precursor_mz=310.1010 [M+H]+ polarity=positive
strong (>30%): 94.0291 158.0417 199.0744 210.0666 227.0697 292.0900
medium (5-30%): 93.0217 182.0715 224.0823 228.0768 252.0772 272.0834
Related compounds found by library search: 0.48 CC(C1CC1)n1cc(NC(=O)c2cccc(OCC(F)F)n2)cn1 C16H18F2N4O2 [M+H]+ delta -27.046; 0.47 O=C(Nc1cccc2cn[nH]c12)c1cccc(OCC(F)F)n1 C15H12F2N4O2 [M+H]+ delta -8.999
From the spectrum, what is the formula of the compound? C14H13F2N3O3
Fragmentation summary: 292.0900 C14H12F2N3O2+; 210.0666 C12H8N3O+; 158.0417 C7H6F2NO+
Can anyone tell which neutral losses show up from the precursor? H2O (water) to 292.0900
Common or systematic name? 6-(2,2-difluoroethoxy)-N-(2-hydroxy-6-methylpyridin-3-yl)pyridine-2-carboxamide
2D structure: Cc1ccc(NC(=O)c2cccc(OCC(F)F)n2)c(O)n1
Which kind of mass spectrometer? Bruker timsTOF Pro 2
Which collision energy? 40 eV
Collision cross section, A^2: 164.6
